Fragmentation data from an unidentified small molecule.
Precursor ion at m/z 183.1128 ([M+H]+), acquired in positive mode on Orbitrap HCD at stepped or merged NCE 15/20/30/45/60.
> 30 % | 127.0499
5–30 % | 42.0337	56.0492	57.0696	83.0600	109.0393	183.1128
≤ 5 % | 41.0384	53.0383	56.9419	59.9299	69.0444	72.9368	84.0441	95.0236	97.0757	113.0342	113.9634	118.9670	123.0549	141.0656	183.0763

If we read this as [M+H]+, the neutral should be 183.1128 - 1.0073 = 182.1055 Da.
Filtering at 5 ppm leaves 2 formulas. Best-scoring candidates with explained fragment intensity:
C9H14N2O2 0.0 ppm, 98%
C4H15ClN6 +4.7 ppm, 10%
Discriminating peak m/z 113.0342: C9H14N2O2 explains as C4H5N2O2+; C4H15ClN6 has no candidate.
Formula C9H14N2O2 matches the most product ion signal (0.0 ppm, 4 rings plus double bonds).
The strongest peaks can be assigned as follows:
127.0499 C5H7N2O2+, loss of butene (C4H8)
109.0393 C5H5N2O+, loss of C4H10O
83.0600 C4H7N2+, loss of C5H8O2
57.0696 C4H9+, loss of C5H6N2O2; butyl cation
The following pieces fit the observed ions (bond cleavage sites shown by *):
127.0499 *n1cc(C(=O)O)c(C)n1
109.0393 *C(=O)c1cn(*)nc1C
83.0600 *c1cn(*)nc1C
57.0696 *C(C)(C)C
The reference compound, Cc1nn(C(C)(C)C)cc1C(=O)O, has the formula C9H14N2O2.
